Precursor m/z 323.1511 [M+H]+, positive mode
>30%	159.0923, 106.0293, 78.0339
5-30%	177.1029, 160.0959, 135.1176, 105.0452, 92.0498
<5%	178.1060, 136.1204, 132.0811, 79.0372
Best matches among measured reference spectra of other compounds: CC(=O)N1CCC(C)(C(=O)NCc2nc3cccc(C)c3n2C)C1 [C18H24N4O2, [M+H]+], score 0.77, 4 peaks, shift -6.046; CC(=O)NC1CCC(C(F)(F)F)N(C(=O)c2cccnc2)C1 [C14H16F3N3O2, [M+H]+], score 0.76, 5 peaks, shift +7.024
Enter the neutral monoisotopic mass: 322.1430
Suggest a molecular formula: C18H18N4O2
Assigned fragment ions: 177.1029 C10H13N2O+, 159.0923 C10H11N2+, 106.0293 C6H4NO+, 105.0452 C6H5N2+, 78.0339 C5H4N+
Can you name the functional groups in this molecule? amide; benzene ring; pyridine
Propose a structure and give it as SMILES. CC(C)C(NC(=O)c1ccccn1)c1nc(-c2ccccc2)no1
Which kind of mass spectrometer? Bruker timsTOF Pro 2
Collision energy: 40 eV
CCS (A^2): 176.8
